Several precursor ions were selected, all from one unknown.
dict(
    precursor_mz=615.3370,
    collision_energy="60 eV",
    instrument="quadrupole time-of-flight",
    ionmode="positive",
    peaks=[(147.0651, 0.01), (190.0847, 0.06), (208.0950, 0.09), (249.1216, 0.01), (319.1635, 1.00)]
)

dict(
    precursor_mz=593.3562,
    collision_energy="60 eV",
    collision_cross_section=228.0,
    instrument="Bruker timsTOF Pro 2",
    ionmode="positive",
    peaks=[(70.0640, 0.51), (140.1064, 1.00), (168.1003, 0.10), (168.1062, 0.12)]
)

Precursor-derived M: 296.1739 from 615.3370 as [2M+Na]+; 296.1745 from 593.3562 as [2M+H]+.
- Identify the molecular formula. C15H24N2O4
- Assign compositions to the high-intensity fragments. from the [2M+Na]+ precursor, 319.1635 C15H24N2NaO4+; 208.0950 C9H15NNaO3+; 190.0847 C9H13NNaO2+
- Compound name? 1-(1-butanoylpyrrolidine-2-carbonyl)piperidine-3-carboxylic acid
- Tentative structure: C1CC(C(=O)O)CN(C(=O)C2CCCN2C(=O)CCC)C1
